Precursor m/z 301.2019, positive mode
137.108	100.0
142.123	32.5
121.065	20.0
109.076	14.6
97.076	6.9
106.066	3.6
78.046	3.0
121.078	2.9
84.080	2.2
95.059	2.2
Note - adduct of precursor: [M+H]+
Formula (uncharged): C17H24N4O
Determine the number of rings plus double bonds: 8
Molecular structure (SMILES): CC(C)c1nn(C)cc1CN(C)C(=O)C(N)c1ccccc1
Proposed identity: 2-amino-N-methyl-N-{[1-methyl-3-(propan-2-yl)-1H-pyrazol-4-yl]methyl}-2-phenylacetamide
Which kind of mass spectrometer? Bruker timsTOF Pro 2
CE: stepped 20/40/60 eV
Collision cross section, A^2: 175.2
